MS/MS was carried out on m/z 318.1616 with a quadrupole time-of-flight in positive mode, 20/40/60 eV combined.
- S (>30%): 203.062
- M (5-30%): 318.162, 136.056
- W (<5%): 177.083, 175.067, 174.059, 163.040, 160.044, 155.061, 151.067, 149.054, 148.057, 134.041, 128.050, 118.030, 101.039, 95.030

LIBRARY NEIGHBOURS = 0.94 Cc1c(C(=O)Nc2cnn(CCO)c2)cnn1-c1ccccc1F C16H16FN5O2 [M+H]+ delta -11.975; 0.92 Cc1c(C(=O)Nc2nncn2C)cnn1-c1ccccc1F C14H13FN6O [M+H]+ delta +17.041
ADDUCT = [M+H]+
CANDIDATE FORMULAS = C9H22ClF2N7O (+0.3 ppm), C18H24NO2P (-0.4 ppm), C17H20FN3O2 (+1.2 ppm), C9H25ClFN7S (-6.8 ppm), C12H26F2NO4P (-7.7 ppm); 29 CHNOPSFCl formulas within 10 ppm
FORMULA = C17H20FN3O2
FRAGMENTS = 203.062 C11H8FN2O+, 177.083 C10H10FN2+
NAME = 1-(2-fluorophenyl)-5-methyl-N-[(oxan-3-yl)methyl]-1H-pyrazole-4-carboxamide
SMILES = Cc1c(C(=O)NCC2CCCOC2)cnn1-c1ccccc1F
